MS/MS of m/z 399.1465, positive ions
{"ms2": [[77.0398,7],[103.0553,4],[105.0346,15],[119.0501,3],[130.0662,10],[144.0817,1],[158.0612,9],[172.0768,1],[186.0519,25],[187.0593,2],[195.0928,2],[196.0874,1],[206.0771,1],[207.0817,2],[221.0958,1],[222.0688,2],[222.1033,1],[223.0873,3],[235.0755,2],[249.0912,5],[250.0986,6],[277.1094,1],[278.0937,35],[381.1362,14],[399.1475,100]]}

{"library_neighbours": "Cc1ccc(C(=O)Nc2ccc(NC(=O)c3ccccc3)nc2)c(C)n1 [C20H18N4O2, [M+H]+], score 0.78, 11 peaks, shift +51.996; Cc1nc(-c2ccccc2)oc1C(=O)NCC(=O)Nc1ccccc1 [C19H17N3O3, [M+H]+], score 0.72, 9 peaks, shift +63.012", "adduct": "[M+H]+", "formula": "C23H18N4O3", "precursor_ion": "C23H19N4O3+", "fragments": "381.1362 C23H17N4O2+; 278.0937 C16H12N3O2+; 158.0612 C10H8NO+; 130.0662 C9H8N+; 105.0346 C7H5O+", "neutral_losses": "H2O (water) to 381.1362", "smiles": "Cc1ccc(-c2ocnc2C(=O)Nc2ccc(NC(=O)c3ccccc3)nc2)cc1", "instrument": "Bruker timsTOF Pro 2", "collision_energy": "stepped 20/40/60 eV", "ccs": "206.2"}
